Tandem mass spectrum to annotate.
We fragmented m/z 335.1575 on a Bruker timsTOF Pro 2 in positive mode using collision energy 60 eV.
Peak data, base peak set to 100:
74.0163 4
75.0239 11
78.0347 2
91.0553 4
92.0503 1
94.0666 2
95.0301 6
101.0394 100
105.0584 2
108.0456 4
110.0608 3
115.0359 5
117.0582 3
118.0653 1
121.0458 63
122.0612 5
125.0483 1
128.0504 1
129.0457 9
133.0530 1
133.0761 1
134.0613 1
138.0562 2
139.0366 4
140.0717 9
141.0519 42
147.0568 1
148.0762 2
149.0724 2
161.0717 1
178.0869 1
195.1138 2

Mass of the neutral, [M+H]+ basis: 335.1575 - 1.0073 = 334.1502 Da
Mass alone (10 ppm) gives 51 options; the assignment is C18H20F2N2O2, error +2.8 ppm, RDBE 9.
Subformula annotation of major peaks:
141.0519 C8H7F2+, loss of C10H14N2O2
140.0717 C7H10NO2+, loss of C11H11F2N
139.0366 C8H5F2+, loss of C10H16N2O2
115.0359 C6H5F2+, loss of C12H16N2O2
Bond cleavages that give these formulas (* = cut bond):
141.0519 *C(C)c1ccc(F)cc1F
140.0717 *OC(*)c1ccc(OC)nc1
139.0366 *C(C)c1ccc(F)cc1F
115.0359 *c1ccc(F)cc1F
Final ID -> c1cc(OC)ncc1C1OCCC1NC(C)c1ccc(F)cc1F | C18H20F2N2O2
